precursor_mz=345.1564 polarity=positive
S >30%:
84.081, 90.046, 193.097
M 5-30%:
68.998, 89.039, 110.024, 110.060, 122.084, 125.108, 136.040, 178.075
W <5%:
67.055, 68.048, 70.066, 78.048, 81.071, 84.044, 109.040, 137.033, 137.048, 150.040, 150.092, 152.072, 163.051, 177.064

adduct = [M+H]+
candidate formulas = C17H20N4O4 (+1.9 ppm), C13H25FO9 (+2.5 ppm), C12H20F4N4O3 (+5.7 ppm), C13H16N10O2 (+9.7 ppm), C17H25FO4S (+9.8 ppm); 61 CHNOPSFCl formulas within 10 ppm
formula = C17H20N4O4
fragments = 193.097 C10H13N2O2+, 125.108 C7H13N2+, 90.046 C7H6+
smiles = Cc1nc(C(C)(C)C)[nH]c(=O)c1C(=O)NCc1cccc([N+](=O)[O-])c1
instrument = Bruker timsTOF Pro 2
collision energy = 60 eV
ccs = 190.0
